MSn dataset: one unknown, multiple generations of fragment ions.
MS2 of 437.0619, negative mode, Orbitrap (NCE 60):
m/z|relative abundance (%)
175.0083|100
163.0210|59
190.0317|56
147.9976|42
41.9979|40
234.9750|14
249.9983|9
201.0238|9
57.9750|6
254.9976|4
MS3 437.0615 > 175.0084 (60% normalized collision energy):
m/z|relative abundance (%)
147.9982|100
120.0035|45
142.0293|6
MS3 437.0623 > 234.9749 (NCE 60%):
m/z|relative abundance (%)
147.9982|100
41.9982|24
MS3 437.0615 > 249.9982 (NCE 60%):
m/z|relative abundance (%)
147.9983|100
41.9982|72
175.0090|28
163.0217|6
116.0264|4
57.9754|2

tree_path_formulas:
C22H17N2O4S2- -(C12H12NO2)-> C10H5NO2S2-
Adduct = [M-H]-
Formula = C22H18N2O4S2
Smiles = Cc1ccc(N2C(=O)C3Sc4[nH]c(=O)sc4C(c4ccc(OC)cc4)C3C2=O)cc1
